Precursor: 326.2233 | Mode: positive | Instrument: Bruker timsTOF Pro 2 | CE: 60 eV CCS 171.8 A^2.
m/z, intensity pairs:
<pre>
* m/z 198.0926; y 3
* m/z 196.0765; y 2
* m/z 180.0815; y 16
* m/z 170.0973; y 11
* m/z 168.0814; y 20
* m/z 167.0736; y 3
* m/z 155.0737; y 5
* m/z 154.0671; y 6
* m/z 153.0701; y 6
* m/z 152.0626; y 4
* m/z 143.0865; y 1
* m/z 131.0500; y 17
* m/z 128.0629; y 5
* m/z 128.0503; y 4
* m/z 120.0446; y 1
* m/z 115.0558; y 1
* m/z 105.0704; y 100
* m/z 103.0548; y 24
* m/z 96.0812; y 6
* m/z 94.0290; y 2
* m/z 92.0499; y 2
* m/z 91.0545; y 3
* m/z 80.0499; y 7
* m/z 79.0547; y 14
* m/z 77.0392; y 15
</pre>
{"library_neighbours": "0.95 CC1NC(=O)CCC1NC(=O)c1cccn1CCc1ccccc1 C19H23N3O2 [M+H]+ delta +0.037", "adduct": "[M+H]+", "formula": "C20H27N3O", "precursor_ion": "C20H28N3O+", "fragments": "180.0815 C13H10N+, 168.0814 C12H10N+, 105.0704 C8H9+, 103.0548 C8H7+, 77.0392 C6H5+", "diagnostic_ions": "77.0392 = phenyl", "smiles": "CNCC1CCCN(C(=O)c2cccn2CCc2ccccc2)C1"}
